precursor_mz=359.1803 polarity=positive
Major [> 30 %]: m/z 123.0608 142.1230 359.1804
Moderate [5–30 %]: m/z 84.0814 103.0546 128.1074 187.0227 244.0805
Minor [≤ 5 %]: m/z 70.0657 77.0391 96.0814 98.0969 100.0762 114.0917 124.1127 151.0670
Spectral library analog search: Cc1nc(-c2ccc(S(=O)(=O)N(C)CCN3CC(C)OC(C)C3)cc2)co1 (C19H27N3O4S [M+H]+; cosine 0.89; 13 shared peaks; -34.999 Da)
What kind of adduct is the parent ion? [M+H]+
Neutral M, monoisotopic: 358.1726
Deduce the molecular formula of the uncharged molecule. C17H27FN2O3S
Ion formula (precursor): C17H28FN2O3S+
Which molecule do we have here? N-{2-[(2R,6S)-2,6-dimethylmorpholin-4-yl]ethyl}-4-fluoro-N,3,5-trimethylbenzene-1-sulfonamide
Best-matching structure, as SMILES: Cc1cc(S(=O)(=O)N(C)CCN2CC(C)OC(C)C2)cc(C)c1F
Instrument: Bruker timsTOF Pro 2
Collision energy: stepped 20/40/60 eV
CCS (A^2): 186.2
